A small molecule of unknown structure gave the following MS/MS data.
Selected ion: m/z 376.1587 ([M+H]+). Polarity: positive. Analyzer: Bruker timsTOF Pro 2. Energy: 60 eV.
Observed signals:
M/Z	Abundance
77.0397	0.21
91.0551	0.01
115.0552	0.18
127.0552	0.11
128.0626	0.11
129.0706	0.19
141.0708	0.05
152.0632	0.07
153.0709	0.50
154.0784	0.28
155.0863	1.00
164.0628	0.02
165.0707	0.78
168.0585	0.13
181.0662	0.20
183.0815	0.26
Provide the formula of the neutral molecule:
C20H25NO4S
Putative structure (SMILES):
c1cccc(Oc2ccccc2CS(=O)(=O)C(C)C(=O)NC(C)(C)C)c1
